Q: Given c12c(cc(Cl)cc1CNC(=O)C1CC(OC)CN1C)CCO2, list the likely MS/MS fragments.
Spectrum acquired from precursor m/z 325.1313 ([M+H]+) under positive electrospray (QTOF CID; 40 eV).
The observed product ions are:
167.0266(14) = C9H8ClO+
139.0313(4) = C8H8Cl+
114.0920(72) = C6H12NO+
82.0659(100) = C5H8N+
67.0427(3) = C4H5N+
CCS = 177.4
